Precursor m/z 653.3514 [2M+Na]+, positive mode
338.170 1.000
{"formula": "C15H21N7O", "instrument": "Bruker timsTOF Pro 2", "collision_energy": "20 eV", "ccs": "250.8"}
